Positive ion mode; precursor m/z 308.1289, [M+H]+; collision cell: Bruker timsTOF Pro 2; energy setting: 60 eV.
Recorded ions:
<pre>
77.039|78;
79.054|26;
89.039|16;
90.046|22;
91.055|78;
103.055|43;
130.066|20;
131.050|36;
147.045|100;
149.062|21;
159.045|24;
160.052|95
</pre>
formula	C19H17NO3
smiles	CCc1ccc2oc(C(=O)Nc3ccccc3C)cc(=O)c2c1
